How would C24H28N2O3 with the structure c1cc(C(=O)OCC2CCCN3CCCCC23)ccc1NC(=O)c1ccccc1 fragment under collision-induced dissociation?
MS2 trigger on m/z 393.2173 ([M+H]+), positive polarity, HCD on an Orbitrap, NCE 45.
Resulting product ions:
84.0807(2) <C5H10N+>, 98.0964(8) <C6H12N+>, 105.0335(19) <C7H5O+>, 121.0284(26) <C7H5O2+>, 124.1121(3) <C8H14N+>, 152.1434(100) <C10H18N+>, 170.1541(5) <C10H20NO+>, 224.0709(71) <C14H10NO2+>, 393.2176(4) <C24H29N2O3+>
